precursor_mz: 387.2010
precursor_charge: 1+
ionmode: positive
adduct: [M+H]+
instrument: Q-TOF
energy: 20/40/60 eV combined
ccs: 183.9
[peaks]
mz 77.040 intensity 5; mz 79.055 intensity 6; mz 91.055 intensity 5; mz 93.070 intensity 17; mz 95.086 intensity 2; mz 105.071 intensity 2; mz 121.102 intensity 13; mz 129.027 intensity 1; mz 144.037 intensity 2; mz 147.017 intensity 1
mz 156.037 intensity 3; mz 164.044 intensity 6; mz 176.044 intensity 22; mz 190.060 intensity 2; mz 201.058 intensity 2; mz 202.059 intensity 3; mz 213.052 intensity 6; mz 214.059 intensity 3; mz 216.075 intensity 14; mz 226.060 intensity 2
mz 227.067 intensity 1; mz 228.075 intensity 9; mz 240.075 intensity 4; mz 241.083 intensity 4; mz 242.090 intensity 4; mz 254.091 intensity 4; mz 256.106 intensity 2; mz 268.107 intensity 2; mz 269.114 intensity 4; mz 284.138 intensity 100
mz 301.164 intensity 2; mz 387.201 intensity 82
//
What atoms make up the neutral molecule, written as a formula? C18H25F3N4O2. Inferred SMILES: COCCC(=O)NC1C2CCCN(c3nccc(C(F)(F)F)n3)C2C1(C)C.
